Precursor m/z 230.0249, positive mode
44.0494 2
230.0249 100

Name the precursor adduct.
[M+H]+
Which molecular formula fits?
C9H9Cl2N3
Report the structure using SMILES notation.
c1cc(Cl)c(NC2=NCCN2)c(Cl)c1
Substance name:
clonidine
Instrument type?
Orbitrap ID-X
Energy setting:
NCE 20%
